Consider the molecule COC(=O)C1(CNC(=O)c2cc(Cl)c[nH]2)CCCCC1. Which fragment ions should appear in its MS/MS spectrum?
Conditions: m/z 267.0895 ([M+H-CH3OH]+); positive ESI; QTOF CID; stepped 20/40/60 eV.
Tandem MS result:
s (over 30%) at m/z 95.0865 [C7H11+], 112.1126 [C7H14N+], 127.9900 [C5H3ClNO+], 239.0944 [C12H16ClN2O+].
m (5 to 30%) at m/z 99.9952 [C4H3ClN+], 157.0175 [C6H6ClN2O+], 267.0896 [C13H16ClN2O2+].
w (up to 5%) at m/z 102.0108 [C4H5ClN+].
Collision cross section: 170.4
